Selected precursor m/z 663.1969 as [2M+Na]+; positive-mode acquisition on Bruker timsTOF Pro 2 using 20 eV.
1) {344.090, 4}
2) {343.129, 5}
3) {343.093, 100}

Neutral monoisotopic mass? 320.1040. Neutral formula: C15H17ClN4O2. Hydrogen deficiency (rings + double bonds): 9.
